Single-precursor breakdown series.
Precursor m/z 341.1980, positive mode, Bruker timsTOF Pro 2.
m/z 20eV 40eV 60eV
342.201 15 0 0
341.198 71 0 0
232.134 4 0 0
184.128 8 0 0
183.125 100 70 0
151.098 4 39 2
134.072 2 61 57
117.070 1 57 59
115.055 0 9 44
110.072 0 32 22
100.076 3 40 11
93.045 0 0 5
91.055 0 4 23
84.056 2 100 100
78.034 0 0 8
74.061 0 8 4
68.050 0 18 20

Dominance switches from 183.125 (C8H15N4O+) to 84.056 (C3H6N3+) across the collision energy range.
ADDUCT: [M+H]+
FRAGMENTS: 183.125 C8H15N4O+, 151.098 C7H11N4+, 134.072 C7H8N3+, 117.070 C9H9+, 115.055 C9H7+, 110.072 C5H8N3+, 100.076 C5H10NO+, 91.055 C7H7+
FORMULA: C19H24N4O2
SMILES: COC1CC(c2nc(C)n[nH]2)N(C(=O)CCC=Cc2ccccc2)C1
